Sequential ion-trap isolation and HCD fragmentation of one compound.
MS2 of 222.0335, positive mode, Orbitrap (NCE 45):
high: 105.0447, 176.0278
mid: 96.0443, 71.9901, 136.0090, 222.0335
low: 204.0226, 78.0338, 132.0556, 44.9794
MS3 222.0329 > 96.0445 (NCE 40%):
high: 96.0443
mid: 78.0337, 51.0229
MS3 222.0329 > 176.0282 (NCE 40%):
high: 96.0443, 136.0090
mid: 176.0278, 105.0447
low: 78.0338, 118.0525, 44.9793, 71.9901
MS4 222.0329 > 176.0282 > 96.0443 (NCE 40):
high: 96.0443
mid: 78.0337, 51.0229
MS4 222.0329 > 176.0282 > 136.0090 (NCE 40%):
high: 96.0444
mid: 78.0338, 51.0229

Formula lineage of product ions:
C9H8N3O2S+ -(CH2O2)-> C8H6N3S+ -(C2H2N)-> C6H4N2S+
Ion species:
[M+H]+
Which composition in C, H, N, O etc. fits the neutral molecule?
C9H7N3O2S
2D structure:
O=C(O)c1csc(Nc2ccccn2)n1
